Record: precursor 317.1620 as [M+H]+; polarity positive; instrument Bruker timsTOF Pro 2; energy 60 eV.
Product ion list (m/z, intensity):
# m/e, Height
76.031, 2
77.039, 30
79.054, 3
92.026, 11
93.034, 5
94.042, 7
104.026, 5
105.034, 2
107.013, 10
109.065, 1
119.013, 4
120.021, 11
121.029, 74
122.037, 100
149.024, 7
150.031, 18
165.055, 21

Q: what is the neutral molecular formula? C16H20N4O3
SMILES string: C(=O)(c1cccc(OC)c1OC)N1CCCCC1c1nc[nH]n1
Known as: 1-(2,3-dimethoxybenzoyl)-2-(1H-1,2,4-triazol-3-yl)piperidine
